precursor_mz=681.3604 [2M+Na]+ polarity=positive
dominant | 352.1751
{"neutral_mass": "329.1852", "formula": "C17H23N5O2", "fragments": "352.1751 C17H23N5NaO2+", "rdbe": "9", "instrument": "Bruker timsTOF Pro 2", "collision_energy": "20 eV", "ccs": "266.1"}
